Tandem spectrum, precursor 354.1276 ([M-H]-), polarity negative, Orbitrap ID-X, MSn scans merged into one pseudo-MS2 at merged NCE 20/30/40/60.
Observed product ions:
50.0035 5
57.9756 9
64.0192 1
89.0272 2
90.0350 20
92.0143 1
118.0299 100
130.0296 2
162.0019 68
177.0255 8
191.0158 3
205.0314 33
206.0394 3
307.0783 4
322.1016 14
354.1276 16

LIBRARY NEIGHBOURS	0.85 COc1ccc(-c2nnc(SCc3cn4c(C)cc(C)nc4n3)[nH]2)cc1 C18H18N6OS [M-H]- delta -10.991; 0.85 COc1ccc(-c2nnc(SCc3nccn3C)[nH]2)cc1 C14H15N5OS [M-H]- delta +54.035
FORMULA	C19H21N3O2S
NEUTRAL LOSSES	CH4O (methanol) to 322.1016
GROUPS	methoxy, thioether, benzene ring
SMILES	COc1ccc(-c2nc(SCC(Cc3ccccc3)OC)n[nH]2)cc1
